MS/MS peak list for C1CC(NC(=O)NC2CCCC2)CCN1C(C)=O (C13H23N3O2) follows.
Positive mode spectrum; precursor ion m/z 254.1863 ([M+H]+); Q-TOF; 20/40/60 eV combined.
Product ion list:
69.070 75 C5H9+
72.044 27 C3H6NO+
82.065 29 C5H8N+
84.081 445 C5H10N+
86.097 75 C5H12N+
126.092 864 C7H12NO+
127.087 34 C6H11N2O+
143.118 999 C7H15N2O+
169.097 62 C8H13N2O2+
170.096 27
Collision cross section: 162.4
